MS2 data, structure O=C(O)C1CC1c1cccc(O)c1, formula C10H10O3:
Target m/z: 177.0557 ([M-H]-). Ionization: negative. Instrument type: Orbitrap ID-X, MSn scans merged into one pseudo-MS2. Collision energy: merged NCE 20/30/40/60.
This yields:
over 30%: 133.0656 | 5 to 30%: 92.0266,177.0555,131.0501 | up to 5%: 65.0394,130.0422,106.0423,117.0344
